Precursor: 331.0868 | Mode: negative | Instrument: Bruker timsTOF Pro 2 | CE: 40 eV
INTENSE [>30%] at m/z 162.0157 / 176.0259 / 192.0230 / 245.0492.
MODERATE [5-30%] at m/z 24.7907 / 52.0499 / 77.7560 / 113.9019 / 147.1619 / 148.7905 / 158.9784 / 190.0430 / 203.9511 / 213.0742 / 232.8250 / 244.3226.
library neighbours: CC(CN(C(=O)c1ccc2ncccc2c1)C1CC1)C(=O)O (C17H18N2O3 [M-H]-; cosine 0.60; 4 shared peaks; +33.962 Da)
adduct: [M-H]-
candidate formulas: C15H16N4O3S (-0.7 ppm), C17H17ClN2O3 (+3.9 ppm), C9H18F2N4O5S (-7.6 ppm), C11H16N4O8 (-8.2 ppm); 80 CHNOPSFCl formulas within 10 ppm
formula: C17H17ClN2O3
rdbe: 10
smiles: CC(CN(C(=O)c1ccc2ccc(Cl)cc2n1)C1CC1)C(=O)O
